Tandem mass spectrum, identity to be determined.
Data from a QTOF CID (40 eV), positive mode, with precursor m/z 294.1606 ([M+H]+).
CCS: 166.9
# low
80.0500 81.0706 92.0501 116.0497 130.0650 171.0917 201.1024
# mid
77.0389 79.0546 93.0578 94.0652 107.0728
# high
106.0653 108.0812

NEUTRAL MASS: 293.1528
PRECURSOR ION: C18H20N3O+
FRAGMENTS: 108.0812 C7H10N+; 107.0728 C7H9N+; 106.0653 C7H8N+
DIAGNOSTIC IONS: 77.0389 = phenyl
FORMULA: C18H19N3O
RDBE: 11
GROUPS: tertiary amine, nitrile, benzene ring, pyridine, morpholine
SMILES: c1ncc(C)cc1CN1CCOC(c2cccc(C#N)c2)C1
NAME: 3-{4-[(5-methylpyridin-3-yl)methyl]morpholin-2-yl}benzonitrile
